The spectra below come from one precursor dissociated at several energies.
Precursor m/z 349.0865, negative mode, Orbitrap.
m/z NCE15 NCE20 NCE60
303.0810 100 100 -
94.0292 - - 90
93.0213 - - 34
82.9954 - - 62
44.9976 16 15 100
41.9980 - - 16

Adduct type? [M+HCOO]-. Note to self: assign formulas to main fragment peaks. 303.0810 C15H15N2O3S-; 94.0292 C5H4NO-; 82.9954 C4H3S-; 41.9980 CNO-. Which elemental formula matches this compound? C15H16N2O3S. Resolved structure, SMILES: O=C(NCc1cccs1)c1ccnc(OC2CCOC2)c1.
